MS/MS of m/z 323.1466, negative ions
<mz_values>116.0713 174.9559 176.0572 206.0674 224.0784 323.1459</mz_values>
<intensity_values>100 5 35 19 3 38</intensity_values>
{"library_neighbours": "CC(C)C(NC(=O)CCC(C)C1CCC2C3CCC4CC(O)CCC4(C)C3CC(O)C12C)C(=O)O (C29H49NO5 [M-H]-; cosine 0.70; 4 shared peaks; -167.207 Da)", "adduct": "[M-H]-", "neutral_mass": "324.1546", "formula": "C13H20N6O4", "smiles": "CC(C)C(N)C(=O)OCCOCn1cnc2c(=O)nc(N)[nH]c21", "name": "Valacyclovir", "instrument": "Orbitrap ID-X", "collision_energy": "20% (normalized)"}
